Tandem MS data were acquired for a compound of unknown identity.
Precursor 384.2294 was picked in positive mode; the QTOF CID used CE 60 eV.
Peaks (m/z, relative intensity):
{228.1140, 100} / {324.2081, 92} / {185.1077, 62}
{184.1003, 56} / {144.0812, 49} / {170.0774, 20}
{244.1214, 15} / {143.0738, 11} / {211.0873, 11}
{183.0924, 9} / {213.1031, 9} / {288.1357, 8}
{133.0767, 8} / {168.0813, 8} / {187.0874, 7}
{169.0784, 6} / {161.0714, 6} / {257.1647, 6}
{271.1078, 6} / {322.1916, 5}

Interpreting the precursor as [M+H]+ gives M = 384.2294 - 1.0073, i.e. 383.2221 Da.
Tolerance 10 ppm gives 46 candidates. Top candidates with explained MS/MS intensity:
C22H29N3O3 +3.2 ppm, 95%
C16H30N7O2P +5.9 ppm, 68%
C19H31ClFN5 -8.0 ppm, 72%
Unlike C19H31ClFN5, C22H29N3O3 can explain m/z 244.1214, namely as C14H16N2O2+.
Since C22H29N3O3 explains more fragment intensity than any rival, it was chosen (+3.2 ppm, RDBE 10).
Explaining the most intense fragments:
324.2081 C20H26N3O+, loss of acetic acid (C2H4O2)
244.1214 C14H16N2O2+, loss of C8H14NO
228.1140 C13H14N3O+, loss of C9H16O2
185.1077 C12H13N2+, loss of C10H17NO3
184.1003 C12H12N2+, loss of C10H18NO3
144.0812 C10H10N+, loss of C12H20N2O3
143.0738 C10H9N+, loss of C12H21N2O3
Portions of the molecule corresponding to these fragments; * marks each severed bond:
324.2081 *Cc1c(C)nn(-c2ccc(C(=O)NC3CCCC3(C)C)cc2)c1C
244.1214 *c1ccc(-n2nc(C)c(CCC(=O)O)c2C)cc1
228.1140 *Cc1c(C)nn(-c2ccc(C(=O)N*)cc2)c1C
185.1077 *Cc1c(C)nn(-c2ccc(*)cc2)c1C
Best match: Cc1nn(-c2ccc(C(=O)NC3CCCC3(C)C)cc2)c(C)c1CCC(=O)O [C22H29N3O3]
